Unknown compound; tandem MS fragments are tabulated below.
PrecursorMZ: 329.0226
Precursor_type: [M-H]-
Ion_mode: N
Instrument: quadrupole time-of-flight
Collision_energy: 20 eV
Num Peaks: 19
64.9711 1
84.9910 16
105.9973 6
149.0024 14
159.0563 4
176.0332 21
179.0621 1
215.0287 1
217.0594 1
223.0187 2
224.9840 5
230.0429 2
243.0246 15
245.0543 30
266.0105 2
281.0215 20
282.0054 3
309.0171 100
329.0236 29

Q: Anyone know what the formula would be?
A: C10H10F4N2O4S
Q: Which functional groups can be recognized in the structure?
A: amide, sulfonamide, benzene ring, trifluoromethyl, aryl fluoride
Q: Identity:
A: 2-[2-fluoro-6-(trifluoromethoxy)benzenesulfonamido]propanamide
Q: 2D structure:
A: CC(NS(=O)(=O)c1c(F)cccc1OC(F)(F)F)C(N)=O
